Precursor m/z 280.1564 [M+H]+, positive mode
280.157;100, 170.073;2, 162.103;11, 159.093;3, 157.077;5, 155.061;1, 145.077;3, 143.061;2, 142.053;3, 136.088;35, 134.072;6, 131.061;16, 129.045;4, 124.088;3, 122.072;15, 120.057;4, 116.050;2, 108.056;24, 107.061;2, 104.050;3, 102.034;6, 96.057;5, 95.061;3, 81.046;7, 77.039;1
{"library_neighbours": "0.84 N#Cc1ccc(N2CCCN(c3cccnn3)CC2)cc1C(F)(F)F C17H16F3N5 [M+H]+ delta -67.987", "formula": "C16H17N5", "fragments": "162.103 C9H12N3+; 136.088 C7H10N3+; 134.072 C7H8N3+; 131.061 C8H7N2+; 122.072 C6H8N3+; 108.056 C5H6N3+; 102.034 C7H4N+; 81.046 C4H5N2+", "groups": "aniline nitrogen; nitrile; benzene ring", "smiles": "N#Cc1ccc(N2CCCN(c3cccnn3)CC2)cc1", "instrument": "Bruker timsTOF Pro 2", "collision_energy": "stepped 20/40/60 eV", "ccs": "163.1"}
